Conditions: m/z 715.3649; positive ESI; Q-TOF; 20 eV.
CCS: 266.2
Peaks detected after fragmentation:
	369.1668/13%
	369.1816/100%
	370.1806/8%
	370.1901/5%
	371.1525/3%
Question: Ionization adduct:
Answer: [2M+Na]+
Question: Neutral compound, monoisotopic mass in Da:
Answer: 346.1893
Question: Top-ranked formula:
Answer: C19H26N2O4
